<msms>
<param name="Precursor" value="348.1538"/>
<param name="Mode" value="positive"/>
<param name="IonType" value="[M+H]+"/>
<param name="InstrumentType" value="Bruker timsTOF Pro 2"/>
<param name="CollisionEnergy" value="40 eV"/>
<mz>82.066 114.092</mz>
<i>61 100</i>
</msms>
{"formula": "C15H20F3N3O3", "smiles": "COC1CC(C(=O)NCCOc2ncccc2C(F)(F)F)N(C)C1"}
